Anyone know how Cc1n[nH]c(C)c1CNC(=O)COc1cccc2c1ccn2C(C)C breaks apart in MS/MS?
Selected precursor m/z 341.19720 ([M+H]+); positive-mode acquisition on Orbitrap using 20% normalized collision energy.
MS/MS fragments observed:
30-100%: 109.07632 [C6H9N2+]
5-30%: 97.07623 [C5H9N2+], 233.12994 [C13H17N2O2+], 245.12999 [C14H17N2O2+]
